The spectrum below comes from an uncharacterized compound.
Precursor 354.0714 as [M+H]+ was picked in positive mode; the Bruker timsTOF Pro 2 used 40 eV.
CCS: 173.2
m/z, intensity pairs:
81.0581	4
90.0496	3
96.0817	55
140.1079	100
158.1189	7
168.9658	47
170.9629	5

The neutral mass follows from [M+H]+ as 354.0714 - 1.0073 = 353.0641 Da.
Allowing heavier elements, C16H20BrNO3 fits at +4.2 ppm (RDBE 7).
The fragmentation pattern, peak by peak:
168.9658 C7H6Br+, loss of C9H15NO3
158.1189 C8H16NO2+, loss of C8H5BrO
140.1079 C8H14NO+, loss of C8H7BrO2
96.0817 C6H10N+, loss of C10H11BrO3
81.0581 C5H7N+, loss of C11H14BrO3
Explained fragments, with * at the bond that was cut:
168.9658 *Cc1ccc(Br)cc1
158.1189 *N1CCCC(CCC(=O)O)C1
96.0817 *CC1CCCN(*)C1
81.0581 *C1CCCN(*)C1
What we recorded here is 3-{1-[2-(4-bromophenyl)acetyl]piperidin-3-yl}propanoic acid, with formula C16H20BrNO3 and SMILES O=C(O)CCC1CCCN(C(=O)Cc2ccc(Br)cc2)C1.
